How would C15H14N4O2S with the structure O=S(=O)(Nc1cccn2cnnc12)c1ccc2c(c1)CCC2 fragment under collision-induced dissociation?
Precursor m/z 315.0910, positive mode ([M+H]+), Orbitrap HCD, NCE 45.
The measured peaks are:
107.0474; 37 | 115.0539; 53 (C9H7+) | 125.0053; 27 (C6H5OS+) | 134.0583; 1000 (C6H6N4+) | 135.0801; 197 | 145.0757; 422 | 181.0316; 51 (C9H9O2S+) | 222.1026; 30 | 249.1134; 46
